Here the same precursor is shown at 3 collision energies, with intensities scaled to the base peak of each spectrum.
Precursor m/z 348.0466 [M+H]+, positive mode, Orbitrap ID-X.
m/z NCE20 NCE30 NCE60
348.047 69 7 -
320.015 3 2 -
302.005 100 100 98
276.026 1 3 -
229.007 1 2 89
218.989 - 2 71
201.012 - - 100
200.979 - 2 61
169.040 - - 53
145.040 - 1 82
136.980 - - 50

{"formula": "C15H13N3O3S2", "smiles": "CCOC(=O)c1cnc(SC)nc1Sc1nc2ccccc2o1"}
